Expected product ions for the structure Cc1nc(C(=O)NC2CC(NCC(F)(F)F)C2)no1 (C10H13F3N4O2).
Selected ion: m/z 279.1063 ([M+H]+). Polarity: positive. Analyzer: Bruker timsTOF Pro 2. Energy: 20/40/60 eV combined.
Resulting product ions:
# below 5%
80.0501	96.0447 [C5H6NO+]	110.0717 [C5H8N3+]	128.0459 [C4H6N3O2+]	180.0774 [C8H10N3O2+]
# 5-30%
68.0502 [C4H6N+]	138.0665 [C6H8N3O+]	195.0744 [C7H10F3N2O+]
# above 30% of base peak
83.0109 [C2H2F3+]	110.0214 [C3H3F3N+]	152.0687 [C6H9F3N+]	279.1071 [C10H14F3N4O2+]
